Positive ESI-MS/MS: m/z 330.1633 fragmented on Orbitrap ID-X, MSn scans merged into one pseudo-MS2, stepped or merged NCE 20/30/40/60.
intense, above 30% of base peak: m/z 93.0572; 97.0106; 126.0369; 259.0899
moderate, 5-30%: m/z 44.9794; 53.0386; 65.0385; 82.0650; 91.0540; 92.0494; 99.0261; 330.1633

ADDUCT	[M+H]+
NEUTRAL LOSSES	C4H9N (pyrrolidine) to 259.0899
FORMULA	C18H23N3OS
SMILES	O=C(NCc1ccccc1)NCC(c1ccsc1)N1CCCC1
